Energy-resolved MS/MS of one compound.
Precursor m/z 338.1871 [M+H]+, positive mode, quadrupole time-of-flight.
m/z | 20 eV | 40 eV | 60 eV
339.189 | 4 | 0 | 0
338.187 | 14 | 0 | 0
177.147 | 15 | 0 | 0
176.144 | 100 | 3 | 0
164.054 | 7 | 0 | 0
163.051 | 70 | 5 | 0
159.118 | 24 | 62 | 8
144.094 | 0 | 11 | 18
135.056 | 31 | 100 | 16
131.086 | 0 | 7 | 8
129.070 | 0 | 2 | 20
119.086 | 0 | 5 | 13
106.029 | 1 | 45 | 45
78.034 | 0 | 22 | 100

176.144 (C12H18N+) rules the low-energy spectrum, and 78.034 (C5H4N+) rules the high-energy one.
Which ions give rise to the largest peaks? 176.144 C12H18N+, 163.051 C8H7N2O2+, 159.118 C12H15+, 144.094 C11H12+, 135.056 C7H7N2O+, 129.070 C10H9+, 119.086 C9H11+, 106.029 C6H4NO+. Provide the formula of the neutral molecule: C20H23N3O2. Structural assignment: Cc1ccc(C2CCCN2C(=O)CNC(=O)c2ccccn2)cc1C.
